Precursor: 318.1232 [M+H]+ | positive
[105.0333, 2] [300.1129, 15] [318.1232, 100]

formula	C19H15N3O2
fragments	300.1129 C19H14N3O+
smiles	O=C(Nc1cccc(NC(=O)c2ccccc2)n1)c1ccccc1
instrument	Orbitrap ID-X
collision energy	15% (normalized)
